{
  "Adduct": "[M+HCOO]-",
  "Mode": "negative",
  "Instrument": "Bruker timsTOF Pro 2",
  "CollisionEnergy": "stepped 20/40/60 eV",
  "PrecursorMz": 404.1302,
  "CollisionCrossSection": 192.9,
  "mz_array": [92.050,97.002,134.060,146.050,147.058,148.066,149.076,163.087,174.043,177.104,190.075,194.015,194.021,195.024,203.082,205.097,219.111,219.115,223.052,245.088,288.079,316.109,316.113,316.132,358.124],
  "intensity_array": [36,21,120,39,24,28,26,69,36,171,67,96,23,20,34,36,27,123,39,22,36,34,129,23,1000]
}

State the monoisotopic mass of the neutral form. 359.1304
Which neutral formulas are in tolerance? C20H19F2NO3 (-3.6 ppm), C12H21ClF3N5O2 (-4.4 ppm), C18H21N3O3S (+4.6 ppm), C14H25Cl2F2N3O (-6.3 ppm), C12H24Cl2FN5O2 (+8.0 ppm); 78 CHNOPSFCl formulas within 10 ppm
Chemical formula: C18H21N3O3S
Give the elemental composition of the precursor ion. C19H22N3O5S-
Which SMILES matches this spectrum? CCN(CC(=O)NCc1cccs1)C(=O)c1cccc(NC(C)=O)c1
Assigned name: 2-[1-(3-acetamidophenyl)-N-ethylformamido]-N-[(thiophen-2-yl)methyl]acetamide
